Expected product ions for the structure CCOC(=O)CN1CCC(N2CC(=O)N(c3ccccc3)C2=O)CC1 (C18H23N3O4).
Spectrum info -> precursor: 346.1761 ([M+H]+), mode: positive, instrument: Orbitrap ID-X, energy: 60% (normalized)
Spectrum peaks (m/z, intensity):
strong (>30%): 142.0858 [C7H12NO2+] 96.0802 [C6H10N+] 44.0491 [C2H6N+] 229.0972 [C13H13N2O2+] 55.0538 [C4H7+] 116.0701 [C5H10NO2+] 82.0645 [C5H8N+] 68.0489 [C4H6N+] 98.0959 [C6H12N+]
medium (5-30%): 114.0908 [C6H12NO+] 88.0387 [C3H6NO2+] 83.0724 [C5H9N+]
